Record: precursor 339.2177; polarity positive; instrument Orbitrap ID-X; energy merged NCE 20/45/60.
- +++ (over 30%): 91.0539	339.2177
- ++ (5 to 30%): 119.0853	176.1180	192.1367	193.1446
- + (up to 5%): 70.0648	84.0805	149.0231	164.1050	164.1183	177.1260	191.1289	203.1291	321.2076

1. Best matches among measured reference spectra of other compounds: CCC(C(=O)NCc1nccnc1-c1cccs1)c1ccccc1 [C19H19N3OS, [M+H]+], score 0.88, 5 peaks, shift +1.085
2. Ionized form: [M+H]+
3. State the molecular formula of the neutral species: C20H26N4O
4. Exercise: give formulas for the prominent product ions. 193.1446 C10H17N4+, 119.0853 C9H11+, 91.0539 C7H7+
5. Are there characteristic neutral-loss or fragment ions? 91.0539 = benzyl/tropylium; 70.0648 = pyrrolinium (proline/pyrrolidine immonium)
6. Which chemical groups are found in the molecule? amide; benzene ring; pyrrolidine; pyrimidine
7. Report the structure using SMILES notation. CCC(C(=O)NCc1cc(C)nc(N2CCCC2)n1)c1ccccc1
